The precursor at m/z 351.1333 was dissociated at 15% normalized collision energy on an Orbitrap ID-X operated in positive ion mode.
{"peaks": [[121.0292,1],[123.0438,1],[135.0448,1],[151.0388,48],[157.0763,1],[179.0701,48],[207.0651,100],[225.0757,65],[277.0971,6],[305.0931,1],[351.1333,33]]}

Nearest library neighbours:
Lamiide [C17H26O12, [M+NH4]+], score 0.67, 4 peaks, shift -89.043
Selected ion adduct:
[M+H]+
What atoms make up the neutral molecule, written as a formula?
C20H18N2O4
Product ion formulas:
207.0651 C11H11O4+; 179.0701 C10H11O3+; 151.0388 C8H7O3+
Q: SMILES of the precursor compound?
O(CC)C(=O)COc1ccccc1C(=O)c1cnn(-c2ccccc2)c1
